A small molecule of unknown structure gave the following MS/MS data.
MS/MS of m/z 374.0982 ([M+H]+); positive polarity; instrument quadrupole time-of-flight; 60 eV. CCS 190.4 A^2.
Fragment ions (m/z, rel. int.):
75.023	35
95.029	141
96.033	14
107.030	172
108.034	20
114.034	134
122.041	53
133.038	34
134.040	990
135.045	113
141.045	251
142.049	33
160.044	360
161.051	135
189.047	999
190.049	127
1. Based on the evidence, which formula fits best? C18H16FN3O3S
2. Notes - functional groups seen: amide, benzene ring, pyrazole, aryl fluoride
3. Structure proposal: CN(C(=O)c1ccn(-c2ccccc2F)n1)c1ccc(S(C)(=O)=O)cc1
4. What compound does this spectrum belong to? 1-(2-fluorophenyl)-N-(4-methanesulfonylphenyl)-N-methyl-1H-pyrazole-3-carboxamide
